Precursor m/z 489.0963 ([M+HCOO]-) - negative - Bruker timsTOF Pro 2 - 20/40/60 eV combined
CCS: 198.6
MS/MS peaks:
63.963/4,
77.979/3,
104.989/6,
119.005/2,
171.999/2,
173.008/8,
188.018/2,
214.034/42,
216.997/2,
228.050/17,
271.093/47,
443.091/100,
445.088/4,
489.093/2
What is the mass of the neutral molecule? 444.0989. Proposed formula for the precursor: C20H23F2N2O6S2-. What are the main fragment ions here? 443.091 C19H21F2N2O4S2-, 228.050 C10H11FNO2S-, 214.034 C9H9FNO2S-, 173.008 C7H6FO2S-, 104.989 C2H3NO2S-. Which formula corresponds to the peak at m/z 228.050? C10H11FNO2S-. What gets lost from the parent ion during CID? CH2O2 (formic acid from the adduct) to 443.091. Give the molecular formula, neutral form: C19H22F2N2O4S2. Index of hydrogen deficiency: 9. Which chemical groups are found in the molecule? sulfonamide, benzene ring, piperazine, aryl fluoride. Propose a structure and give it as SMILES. CC1CN(S(=O)(=O)Cc2ccc(F)cc2)CCN1S(=O)(=O)Cc1ccc(F)cc1.
